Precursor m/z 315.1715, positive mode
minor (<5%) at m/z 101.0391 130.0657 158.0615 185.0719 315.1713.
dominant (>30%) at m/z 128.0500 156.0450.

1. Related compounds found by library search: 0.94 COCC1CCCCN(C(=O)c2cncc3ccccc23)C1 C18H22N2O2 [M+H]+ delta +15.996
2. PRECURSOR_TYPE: [M+H]+
3. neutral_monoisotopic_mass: 314.1630
4. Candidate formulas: C18H22N2O3 (+3.8 ppm), C23H22O (-9.0 ppm), C18H25ClF2 (+9.4 ppm); 36 CHNOPSFCl formulas within 10 ppm
5. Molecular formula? C18H22N2O3
6. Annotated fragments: 158.0615 C10H8NO+, 156.0450 C10H6NO+, 128.0500 C9H6N+
7. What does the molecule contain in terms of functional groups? amide, methoxy, benzene ring, pyridine, morpholine
8. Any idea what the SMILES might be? COCC1CN(C(=O)c2cncc3ccccc23)CC(C)(C)O1
9. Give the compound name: 4-[6-(methoxymethyl)-2,2-dimethylmorpholine-4-carbonyl]isoquinoline
10. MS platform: Bruker timsTOF Pro 2
11. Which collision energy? 40 eV
12. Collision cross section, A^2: 178.5
